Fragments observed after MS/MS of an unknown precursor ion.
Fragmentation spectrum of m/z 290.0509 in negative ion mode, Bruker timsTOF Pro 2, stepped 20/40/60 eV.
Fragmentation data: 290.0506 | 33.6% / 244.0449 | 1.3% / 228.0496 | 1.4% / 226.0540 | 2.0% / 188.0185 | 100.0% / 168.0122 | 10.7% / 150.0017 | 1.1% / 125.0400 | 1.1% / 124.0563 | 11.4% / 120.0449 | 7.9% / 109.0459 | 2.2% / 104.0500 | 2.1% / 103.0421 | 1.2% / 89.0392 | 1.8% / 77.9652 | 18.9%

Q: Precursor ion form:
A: [M-H]-
Q: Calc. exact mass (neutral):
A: 291.0577
Q: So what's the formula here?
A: C11H14FNO5S
Q: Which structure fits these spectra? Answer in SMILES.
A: Fc1c(C)cccc1S(=O)(=O)NCC(C)(O)C(=O)O
